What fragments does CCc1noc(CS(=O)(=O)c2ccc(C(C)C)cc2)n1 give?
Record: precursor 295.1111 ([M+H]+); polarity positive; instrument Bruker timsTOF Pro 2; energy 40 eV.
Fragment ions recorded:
91.055: 1.000 "C7H7+"; 104.062: 0.131 "C8H8+"; 112.063: 0.580 "C5H8N2O+";
117.071: 0.225 "C9H9+"; 119.086: 0.673 "C9H11+"; 147.092: 0.122;
152.030: 0.137 "C8H8OS+"; 167.053: 0.132 "C9H11OS+"
Ion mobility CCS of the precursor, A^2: 170.9
